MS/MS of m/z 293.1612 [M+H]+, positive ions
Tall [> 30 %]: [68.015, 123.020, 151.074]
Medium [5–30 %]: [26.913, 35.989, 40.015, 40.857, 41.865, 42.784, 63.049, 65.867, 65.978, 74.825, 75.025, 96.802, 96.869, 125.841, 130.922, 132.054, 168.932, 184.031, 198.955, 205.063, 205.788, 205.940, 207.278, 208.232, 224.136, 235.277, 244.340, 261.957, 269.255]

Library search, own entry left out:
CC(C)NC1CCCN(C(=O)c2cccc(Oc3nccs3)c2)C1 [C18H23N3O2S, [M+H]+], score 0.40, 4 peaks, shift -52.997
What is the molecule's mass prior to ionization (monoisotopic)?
292.1535
What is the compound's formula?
C14H20N4O3
Inferred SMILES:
CN1CCOC2CN(C(=O)c3cc4n(n3)CCCO4)CC21
Instrument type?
Bruker timsTOF Pro 2
Which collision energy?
60 eV
Collision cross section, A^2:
197.3
